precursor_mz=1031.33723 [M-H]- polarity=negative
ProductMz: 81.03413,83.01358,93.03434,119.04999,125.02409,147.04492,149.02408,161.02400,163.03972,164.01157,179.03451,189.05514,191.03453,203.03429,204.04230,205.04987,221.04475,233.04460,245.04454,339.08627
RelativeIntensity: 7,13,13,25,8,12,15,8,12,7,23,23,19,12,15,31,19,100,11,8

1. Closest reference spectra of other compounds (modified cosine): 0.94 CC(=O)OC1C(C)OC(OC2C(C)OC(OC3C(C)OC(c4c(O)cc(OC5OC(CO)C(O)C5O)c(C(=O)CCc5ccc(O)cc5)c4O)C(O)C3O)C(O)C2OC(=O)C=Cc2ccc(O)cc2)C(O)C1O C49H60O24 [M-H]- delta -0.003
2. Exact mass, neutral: 1032.3475
3. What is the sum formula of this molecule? C49H60O24
4. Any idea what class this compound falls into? Phenylpropanoids and polyketides > Flavonoids > Flavonoid glycosides
5. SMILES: O(c1cc(O)c(C2OCC(O)C(O)C2OC2OC(C)C(O)C(O)C2O)c(O)c1C(=O)CCc1ccc(O)cc1)C1OC(C)C(OC2OC(C)C(O)C(O)C2OC(C)=O)C(O)C1OC(=O)C=Cc1ccc(O)cc1
6. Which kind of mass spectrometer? Orbitrap ID-X
7. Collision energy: NCE 60%
